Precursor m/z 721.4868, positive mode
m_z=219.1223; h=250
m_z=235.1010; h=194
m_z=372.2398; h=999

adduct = [2M+Na]+
neutral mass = 349.2478
formula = C18H31N5O2
fragments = 219.1223 C9H16N4NaO+
groups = amide; tertiary amine; morpholine; pyrazole
smiles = CN(C)CCn1ccc(NC(=O)CC2(N3CCOCC3)CCCC2)n1
name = N-{1-[2-(dimethylamino)ethyl]-1H-pyrazol-3-yl}-2-[1-(morpholin-4-yl)cyclopentyl]acetamide
instrument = Bruker timsTOF Pro 2
collision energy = 40 eV
ccs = 261.2
